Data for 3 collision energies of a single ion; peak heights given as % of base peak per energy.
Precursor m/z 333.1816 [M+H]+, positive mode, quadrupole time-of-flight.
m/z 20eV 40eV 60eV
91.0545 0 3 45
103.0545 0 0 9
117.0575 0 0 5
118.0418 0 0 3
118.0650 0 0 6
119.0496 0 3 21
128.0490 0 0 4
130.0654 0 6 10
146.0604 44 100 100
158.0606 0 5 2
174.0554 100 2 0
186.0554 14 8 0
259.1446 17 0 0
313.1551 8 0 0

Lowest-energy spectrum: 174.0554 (C10H8NO2+) on top. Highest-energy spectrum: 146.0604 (C9H8NO+) on top.
Question: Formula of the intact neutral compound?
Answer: C18H24N2O4
Question: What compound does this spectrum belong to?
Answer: ethyl 2,3-dimethyl-2-[2-(1-oxo-2,3-dihydro-1H-isoindol-2-yl)acetamido]butanoate
Question: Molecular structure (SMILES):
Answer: CCOC(=O)C(C)(NC(=O)CN1Cc2ccccc2C1=O)C(C)C
